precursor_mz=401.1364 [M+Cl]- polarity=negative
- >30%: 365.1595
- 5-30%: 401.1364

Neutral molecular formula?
C18H21F3N4O
Top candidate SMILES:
C1(c2ccnn2C)CCCN(CC(=O)Nc2cccc(C(F)(F)F)c2)C1
MS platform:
Orbitrap ID-X
Which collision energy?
NCE 15%
